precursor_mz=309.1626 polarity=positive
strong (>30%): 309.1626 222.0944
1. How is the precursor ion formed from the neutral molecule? [M+H]+
2. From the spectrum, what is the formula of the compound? C16H24N2O2S
3. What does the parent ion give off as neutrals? C4H9NO (morpholine) to 222.0944
4. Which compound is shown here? 4-{2-[1-(THIOPHENE-3-CARBONYL)PIPERIDIN-2-YL]ETHYL}MORPHOLINE
5. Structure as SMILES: O=C(c1ccsc1)N1CCCCC1CCN1CCOCC1
6. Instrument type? Orbitrap ID-X
7. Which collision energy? 20% (normalized)
